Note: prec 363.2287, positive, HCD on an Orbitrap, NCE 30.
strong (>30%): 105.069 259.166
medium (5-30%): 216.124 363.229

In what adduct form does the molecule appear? [M+H]+. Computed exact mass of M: 362.2219. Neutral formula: C21H26N6. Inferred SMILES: Cc1cc(C)n(-c2cc(N3CCN(C(C)c4ccccc4)CC3)ncn2)n1. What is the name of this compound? 4-(3,5-dimethyl-1H-pyrazol-1-yl)-6-[4-(1-phenylethyl)piperazin-1-yl]pyrimidine.
